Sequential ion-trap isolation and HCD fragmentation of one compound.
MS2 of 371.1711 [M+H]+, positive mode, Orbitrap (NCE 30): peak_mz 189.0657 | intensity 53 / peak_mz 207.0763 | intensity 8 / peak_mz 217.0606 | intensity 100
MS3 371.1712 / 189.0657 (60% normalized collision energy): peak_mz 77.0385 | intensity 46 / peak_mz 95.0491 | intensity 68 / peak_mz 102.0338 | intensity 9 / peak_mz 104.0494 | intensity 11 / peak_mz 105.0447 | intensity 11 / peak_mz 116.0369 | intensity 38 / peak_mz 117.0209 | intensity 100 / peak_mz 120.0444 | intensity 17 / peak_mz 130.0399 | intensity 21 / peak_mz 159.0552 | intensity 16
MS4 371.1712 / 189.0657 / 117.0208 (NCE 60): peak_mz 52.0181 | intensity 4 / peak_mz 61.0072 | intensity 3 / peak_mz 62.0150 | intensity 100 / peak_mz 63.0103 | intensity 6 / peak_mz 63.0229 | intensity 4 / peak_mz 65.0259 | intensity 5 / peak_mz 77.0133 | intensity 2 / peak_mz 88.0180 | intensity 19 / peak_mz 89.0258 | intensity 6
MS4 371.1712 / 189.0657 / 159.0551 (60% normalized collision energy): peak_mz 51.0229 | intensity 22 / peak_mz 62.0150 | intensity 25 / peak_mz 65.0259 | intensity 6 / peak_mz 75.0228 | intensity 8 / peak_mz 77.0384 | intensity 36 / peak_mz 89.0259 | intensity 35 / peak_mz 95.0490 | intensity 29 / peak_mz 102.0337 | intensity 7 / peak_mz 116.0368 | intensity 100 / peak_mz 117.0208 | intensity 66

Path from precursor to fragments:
C19H23N4O4+, minus C9H14N2O2 gives C10H9N2O2+, minus CH2O gives C9H7N2O+
FORMULA	C19H22N4O4
SMILES	COc1ccc2c(=O)n(CC(=O)N3CCN(C(=O)C4CC4)CC3)cnc2c1
NAME	3-[2-(4-cyclopropanecarbonylpiperazin-1-yl)-2-oxoethyl]-7-methoxy-3,4-dihydroquinazolin-4-one
